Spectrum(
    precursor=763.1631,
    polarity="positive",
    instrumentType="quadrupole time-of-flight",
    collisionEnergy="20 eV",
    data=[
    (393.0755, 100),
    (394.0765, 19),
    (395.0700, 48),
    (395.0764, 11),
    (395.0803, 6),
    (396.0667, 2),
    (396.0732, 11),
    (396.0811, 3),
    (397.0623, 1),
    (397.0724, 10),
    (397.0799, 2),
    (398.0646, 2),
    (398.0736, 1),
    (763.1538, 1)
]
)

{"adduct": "[2M+Na]+", "formula": "C17H20Cl2N2O3"}
